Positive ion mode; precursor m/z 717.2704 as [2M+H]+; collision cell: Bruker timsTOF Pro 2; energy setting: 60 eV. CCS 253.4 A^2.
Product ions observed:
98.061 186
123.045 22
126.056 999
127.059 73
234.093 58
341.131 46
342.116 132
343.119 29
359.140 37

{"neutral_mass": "358.1329", "precursor_ion": "C38H39F2N4O8+", "formula": "C19H19FN2O4", "rdbe": "11", "groups": "amide, lactam, methoxy, benzene ring, aryl fluoride", "smiles": "c1(Oc2ccccc2OC)ccc(NC(=O)C2CCNC(=O)C2)cc1F"}
